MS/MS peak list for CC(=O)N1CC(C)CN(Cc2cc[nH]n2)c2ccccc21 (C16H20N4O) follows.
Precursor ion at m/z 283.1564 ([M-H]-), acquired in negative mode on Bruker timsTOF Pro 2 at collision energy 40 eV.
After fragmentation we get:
(94.0403 5) <C4H4N3->
(132.0543 6)
(159.0919 14) <C10H11N2->
(161.1087 100) <C10H13N2->
(197.0846 4)
Ion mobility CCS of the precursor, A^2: 170.9
